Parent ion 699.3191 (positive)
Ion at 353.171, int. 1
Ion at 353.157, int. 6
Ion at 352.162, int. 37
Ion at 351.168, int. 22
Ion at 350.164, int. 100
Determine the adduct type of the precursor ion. [2M+H]+. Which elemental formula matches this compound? C18H24ClN3O2. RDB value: 8. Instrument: Bruker timsTOF Pro 2. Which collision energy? 20 eV. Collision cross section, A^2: 265.3.
